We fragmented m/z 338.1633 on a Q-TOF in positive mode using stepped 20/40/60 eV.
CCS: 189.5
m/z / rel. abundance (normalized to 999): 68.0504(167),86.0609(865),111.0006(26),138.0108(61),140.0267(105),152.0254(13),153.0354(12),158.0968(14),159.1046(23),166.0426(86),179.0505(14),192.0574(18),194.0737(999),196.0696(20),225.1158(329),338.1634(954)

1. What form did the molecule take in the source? [M+H]+
2. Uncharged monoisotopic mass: 337.1557
3. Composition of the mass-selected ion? C17H25ClN3O2+
4. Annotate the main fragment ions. 225.1158 C12H18ClN2+; 194.0737 C11H13ClN+; 86.0609 C4H8NO+
5. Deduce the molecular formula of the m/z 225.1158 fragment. C12H18ClN2+
6. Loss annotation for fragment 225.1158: C5H7NO2
7. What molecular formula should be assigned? C17H24ClN3O2
8. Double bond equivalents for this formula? 7
9. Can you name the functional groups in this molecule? amide, alcohol, secondary amine, aniline nitrogen, benzene ring, piperidine, pyrrolidine
10. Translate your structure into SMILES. CN(C(=O)C1CC(O)CN1)C1CCN(c2ccc(Cl)cc2)CC1
